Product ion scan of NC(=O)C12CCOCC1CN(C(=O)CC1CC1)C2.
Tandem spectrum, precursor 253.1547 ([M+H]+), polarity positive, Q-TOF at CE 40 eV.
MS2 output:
67.0540 11 C5H7+
78.0338 3 C5H4N+
81.0699 8 C6H9+
82.0660 10 C5H8N+
83.0470 5
93.0568 5
94.0658 6 C6H8N+
96.0809 5 C6H10N+
97.0645 13 C6H9O+
98.0959 3 C6H12N+
108.0791 3 C7H10N+
122.0575 3
126.0919 100 C7H12NO+
154.0848 3 C8H12NO2+
